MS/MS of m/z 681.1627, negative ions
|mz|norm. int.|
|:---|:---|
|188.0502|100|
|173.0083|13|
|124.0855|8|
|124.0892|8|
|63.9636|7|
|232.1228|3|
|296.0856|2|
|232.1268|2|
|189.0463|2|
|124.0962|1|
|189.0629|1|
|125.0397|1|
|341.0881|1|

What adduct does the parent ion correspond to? [2M-H]-. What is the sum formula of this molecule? C14H16FN3O4S. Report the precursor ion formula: C28H31F2N6O8S2-. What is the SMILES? n1(CCC)cc(NS(=O)(=O)c2cc(C(=O)O)cc(F)c2C)cn1. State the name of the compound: 3-fluoro-4-methyl-5-[(1-propyl-1H-pyrazol-4-yl)sulfamoyl]benzoic acid. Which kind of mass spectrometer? Bruker timsTOF Pro 2. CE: 60 eV. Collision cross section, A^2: 240.1.
